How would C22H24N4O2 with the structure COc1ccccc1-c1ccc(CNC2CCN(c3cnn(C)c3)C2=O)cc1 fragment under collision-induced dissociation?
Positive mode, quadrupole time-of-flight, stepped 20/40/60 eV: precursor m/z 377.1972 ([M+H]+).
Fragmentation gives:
181.0653 27
182.0726 15
197.0970 100
CCS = 205.8
